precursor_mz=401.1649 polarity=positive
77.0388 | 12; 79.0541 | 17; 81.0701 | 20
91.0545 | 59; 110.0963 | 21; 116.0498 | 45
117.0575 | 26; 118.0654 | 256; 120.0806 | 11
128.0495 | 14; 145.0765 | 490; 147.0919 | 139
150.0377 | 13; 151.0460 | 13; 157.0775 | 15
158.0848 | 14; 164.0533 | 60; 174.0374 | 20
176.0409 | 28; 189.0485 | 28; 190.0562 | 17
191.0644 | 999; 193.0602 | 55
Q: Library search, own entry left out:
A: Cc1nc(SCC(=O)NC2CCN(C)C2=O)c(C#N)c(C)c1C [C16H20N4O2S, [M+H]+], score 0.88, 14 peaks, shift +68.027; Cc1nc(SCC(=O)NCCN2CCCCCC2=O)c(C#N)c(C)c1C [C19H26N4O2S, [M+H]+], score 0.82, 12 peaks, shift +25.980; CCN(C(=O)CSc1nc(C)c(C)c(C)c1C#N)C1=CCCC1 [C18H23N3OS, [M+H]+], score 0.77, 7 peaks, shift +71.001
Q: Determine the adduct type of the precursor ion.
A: [M+H]+
Q: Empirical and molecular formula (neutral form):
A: C20H24N4O3S
Q: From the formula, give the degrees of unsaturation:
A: 11
Q: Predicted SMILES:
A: Cc1nc(SCC(=O)N2CC(=O)NC(=O)C23CCCCC3)c(C#N)c(C)c1C
Q: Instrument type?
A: Bruker timsTOF Pro 2
Q: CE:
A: 60 eV
Q: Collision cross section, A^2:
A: 198.5
